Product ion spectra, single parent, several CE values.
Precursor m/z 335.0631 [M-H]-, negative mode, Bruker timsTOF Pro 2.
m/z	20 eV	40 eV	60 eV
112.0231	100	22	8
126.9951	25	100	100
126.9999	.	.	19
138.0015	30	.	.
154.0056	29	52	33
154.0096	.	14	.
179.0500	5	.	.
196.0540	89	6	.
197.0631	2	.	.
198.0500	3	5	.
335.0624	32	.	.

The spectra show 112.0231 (C5H6NS-) as the strongest signal at low energy, with 126.9951 (C6H4ClO-) taking its place at high energy.
- Based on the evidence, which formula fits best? C16H17ClN2O2S
- Name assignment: 1-(8-chloro-2,3,4,5-tetrahydro-1-benzoxepin-5-yl)-3-[(thiophen-3-yl)methyl]urea
- Tentative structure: O=C(NCc1ccsc1)NC1CCCOc2cc(Cl)ccc21
